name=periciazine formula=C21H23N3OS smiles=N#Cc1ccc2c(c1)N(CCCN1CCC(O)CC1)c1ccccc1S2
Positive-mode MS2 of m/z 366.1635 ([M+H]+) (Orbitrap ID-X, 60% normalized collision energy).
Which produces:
(44.049 33.6%) (C2H6N+)
(55.054 2.4%) (C4H7+)
(70.065 6.3%) (C4H8N+)
(96.081 3.6%) (C6H10N+)
(98.096 12.5%) (C6H12N+)
(100.075 2.7%) (C5H10NO+)
(114.091 100.0%) (C6H12NO+)
(124.112 2.6%) (C8H14N+)
(142.123 33.5%) (C8H16NO+)
(205.076 11.2%) (C14H9N2+)
(237.049 9.2%) (C14H9N2S+)
